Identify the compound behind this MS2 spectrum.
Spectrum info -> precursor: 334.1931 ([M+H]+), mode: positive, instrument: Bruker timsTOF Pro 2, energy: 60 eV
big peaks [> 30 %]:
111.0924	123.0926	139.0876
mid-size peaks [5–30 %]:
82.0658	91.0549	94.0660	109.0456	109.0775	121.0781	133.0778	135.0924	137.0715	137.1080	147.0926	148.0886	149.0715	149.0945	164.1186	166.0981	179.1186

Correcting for [M+H]+, the parent compound comes out at 334.1931 - 1.0073 = 333.1858 Da.
Taking C18H24FN3O2 from the 27 candidates at 10 ppm (+1.7 ppm error, RDBE 8).
Major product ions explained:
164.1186 C9H14N3+, loss of C9H11FO2
149.0715 C8H9N2O+, loss of C10H16FNO
137.0715 C7H9N2O+, loss of C11H16FNO
111.0924 C6H11N2+, loss of C12H14FNO2
109.0456 C7H6F+, loss of C11H19N3O2; fluorobenzyl
82.0658 C5H8N+, loss of C13H17FN2O2
Fragment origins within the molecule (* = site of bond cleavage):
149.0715 *COC(*)c1c(C)nn(C)c1C
137.0715 *OC(*)c1c(C)nn(C)c1C
111.0924 *c1c(C)nn(C)c1C
Structure: Cc1nn(C)c(C)c1C1OCCC1NCCOc1ccccc1F (C18H24FN3O2).
